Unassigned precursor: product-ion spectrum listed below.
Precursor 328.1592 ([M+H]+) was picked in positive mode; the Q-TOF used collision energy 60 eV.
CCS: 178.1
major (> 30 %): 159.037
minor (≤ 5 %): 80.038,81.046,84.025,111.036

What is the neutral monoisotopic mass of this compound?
327.1507
Formula, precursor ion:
C14H20F2N5O2+
Annotated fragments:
159.037 C6H5F2N2O+
Fragment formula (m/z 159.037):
C6H5F2N2O+
Anyone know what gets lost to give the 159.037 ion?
C8H15N3O
Formula:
C14H19F2N5O2
RDBE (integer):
7
Which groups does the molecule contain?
amide; pyrazole
Putative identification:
N-[1-(3-tert-butyl-1,2,4-oxadiazol-5-yl)ethyl]-5-(difluoromethyl)-1-methyl-1H-pyrazole-3-carboxamide
Candidate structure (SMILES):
CC(NC(=O)c1cc(C(F)F)n(C)n1)c1nc(C(C)(C)C)no1
